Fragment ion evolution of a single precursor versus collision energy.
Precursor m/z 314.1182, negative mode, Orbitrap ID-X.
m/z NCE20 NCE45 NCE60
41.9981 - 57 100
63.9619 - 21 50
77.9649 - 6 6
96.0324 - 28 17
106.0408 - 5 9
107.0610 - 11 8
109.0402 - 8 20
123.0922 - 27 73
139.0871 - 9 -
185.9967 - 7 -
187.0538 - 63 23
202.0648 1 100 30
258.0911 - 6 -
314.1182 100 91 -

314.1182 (C13H20N3O4S-) dominates at low energy and 41.9981 (CNO-) at high energy.
- State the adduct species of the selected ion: [M-H]-
- For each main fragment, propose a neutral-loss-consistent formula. 202.0648 C7H12N3O2S-, 187.0538 C7H11N2O2S-, 123.0922 C7H11N2-, 107.0610 C6H7N2-, 63.9619 O2S-, 41.9981 CNO-
- What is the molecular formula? C13H21N3O4S
- What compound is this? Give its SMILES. CC(C)c1nc(S(=O)(=O)NC(=O)C2OCCC2C)cn1C
